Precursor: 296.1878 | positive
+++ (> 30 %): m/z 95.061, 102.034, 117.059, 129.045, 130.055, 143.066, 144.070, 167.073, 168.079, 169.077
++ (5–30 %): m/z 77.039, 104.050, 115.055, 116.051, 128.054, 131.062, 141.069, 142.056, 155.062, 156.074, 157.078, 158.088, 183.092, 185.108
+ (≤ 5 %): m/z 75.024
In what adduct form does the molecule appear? [M+H]+. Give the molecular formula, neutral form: C17H21N5. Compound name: 2-(3-{[(4-methyl-1H-pyrazol-3-yl)methyl]amino}piperidin-1-yl)benzonitrile. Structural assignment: C1CCC(NCc2n[nH]cc2C)CN1c1ccccc1C#N. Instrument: Bruker timsTOF Pro 2. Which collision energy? 60 eV. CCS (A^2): 170.8.
